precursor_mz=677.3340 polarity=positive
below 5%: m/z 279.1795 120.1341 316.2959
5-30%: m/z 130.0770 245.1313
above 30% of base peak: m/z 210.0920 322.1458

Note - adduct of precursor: [2M+H]+. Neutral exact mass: 338.1630. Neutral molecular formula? C20H22N2O3. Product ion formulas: 322.1458 C20H20NO3+, 210.0920 C14H12NO+. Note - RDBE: 11. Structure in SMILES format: NCc1ccc(-c2cccc(C(=O)NC3CCC(C(=O)O)C3)c2)cc1. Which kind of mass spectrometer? Bruker timsTOF Pro 2. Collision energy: 60 eV. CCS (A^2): 248.7.
